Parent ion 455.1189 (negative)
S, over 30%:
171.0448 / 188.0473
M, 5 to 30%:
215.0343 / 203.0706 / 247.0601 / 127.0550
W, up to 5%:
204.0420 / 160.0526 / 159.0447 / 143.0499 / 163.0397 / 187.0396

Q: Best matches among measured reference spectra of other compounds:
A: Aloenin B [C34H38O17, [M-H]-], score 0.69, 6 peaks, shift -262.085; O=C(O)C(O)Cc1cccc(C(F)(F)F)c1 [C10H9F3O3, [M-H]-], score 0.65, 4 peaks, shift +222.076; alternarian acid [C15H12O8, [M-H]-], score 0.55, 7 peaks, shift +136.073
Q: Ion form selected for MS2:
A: [M+HCOO]-
Q: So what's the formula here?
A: C19H22O10
Q: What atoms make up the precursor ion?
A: C20H23O12-
Q: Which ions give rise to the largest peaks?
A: 247.0601 C13H11O5-; 215.0343 C12H7O4-; 203.0706 C12H11O3-; 188.0473 C11H8O3-; 171.0448 C11H7O2-
Q: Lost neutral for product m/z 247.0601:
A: C7H12O7
Q: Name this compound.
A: Aloenin
Q: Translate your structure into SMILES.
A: O(c1cc(O)cc(C)c1-c1cc(OC)cc(=O)o1)C1OC(CO)C(O)C(O)C1O
Q: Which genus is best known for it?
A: Aloe
Q: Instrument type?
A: Orbitrap ID-X
Q: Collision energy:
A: 60% (normalized)
